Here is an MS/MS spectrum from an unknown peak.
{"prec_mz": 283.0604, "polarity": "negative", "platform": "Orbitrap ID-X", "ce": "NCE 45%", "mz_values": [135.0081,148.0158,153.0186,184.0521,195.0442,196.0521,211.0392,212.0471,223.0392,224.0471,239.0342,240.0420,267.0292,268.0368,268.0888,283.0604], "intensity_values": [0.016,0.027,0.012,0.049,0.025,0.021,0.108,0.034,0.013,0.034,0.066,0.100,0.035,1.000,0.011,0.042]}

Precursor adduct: [M-H]-
What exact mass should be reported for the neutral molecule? 284.0685
PRECURSOR_FORMULA: C16H11O5-
Fragment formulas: 268.0368 C15H8O5-; 267.0292 C15H7O5-; 240.0420 C14H8O4-; 239.0342 C14H7O4-; 224.0471 C14H8O3-
Which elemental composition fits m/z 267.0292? C15H7O5-
State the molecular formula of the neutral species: C16H12O5
Determine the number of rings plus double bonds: 11
What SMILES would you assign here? COc1cc(-c2coc3cc(O)ccc3c2=O)ccc1O
Compound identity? 3'-Methoxydaidzein
Organism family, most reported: Fabaceae
